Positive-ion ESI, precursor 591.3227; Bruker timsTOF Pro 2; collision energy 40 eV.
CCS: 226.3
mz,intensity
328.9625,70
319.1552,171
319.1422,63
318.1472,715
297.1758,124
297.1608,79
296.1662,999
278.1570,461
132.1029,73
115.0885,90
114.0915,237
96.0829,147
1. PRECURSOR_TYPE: [2M+H]+
2. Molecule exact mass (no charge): 295.1584
3. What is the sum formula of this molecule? C16H22FNO3
4. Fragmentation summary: 296.1662 C16H23FNO3+, 132.1029 C6H14NO2+, 114.0915 C6H12NO+
5. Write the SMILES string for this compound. CC(CC(=O)N1CCCC(O)(CO)C1)c1ccc(F)cc1
